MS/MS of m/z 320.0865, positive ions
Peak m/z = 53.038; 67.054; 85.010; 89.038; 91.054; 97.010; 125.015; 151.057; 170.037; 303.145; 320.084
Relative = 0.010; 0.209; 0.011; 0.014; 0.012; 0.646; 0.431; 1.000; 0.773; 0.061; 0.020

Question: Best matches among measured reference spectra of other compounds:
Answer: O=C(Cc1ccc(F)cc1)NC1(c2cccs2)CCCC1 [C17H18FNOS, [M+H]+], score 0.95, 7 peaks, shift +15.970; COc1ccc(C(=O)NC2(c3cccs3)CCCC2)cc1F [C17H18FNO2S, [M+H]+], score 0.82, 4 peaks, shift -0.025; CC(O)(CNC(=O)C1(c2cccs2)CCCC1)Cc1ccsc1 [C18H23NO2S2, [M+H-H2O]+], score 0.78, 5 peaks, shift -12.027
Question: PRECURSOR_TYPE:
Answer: [M+H]+
Question: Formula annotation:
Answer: C17H18ClNOS
Question: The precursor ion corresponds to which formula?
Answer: C17H19ClNOS+
Question: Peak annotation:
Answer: 170.037 C8H9ClNO+, 151.057 C9H11S+, 125.015 C7H6Cl+, 97.010 C5H5S+, 67.054 C5H7+
Question: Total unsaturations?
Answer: 9
Question: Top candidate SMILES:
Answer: O=C(Cc1ccccc1Cl)NC1(c2cccs2)CCCC1
Question: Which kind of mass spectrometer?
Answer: Orbitrap ID-X
Question: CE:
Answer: stepped or merged NCE 20/30/60
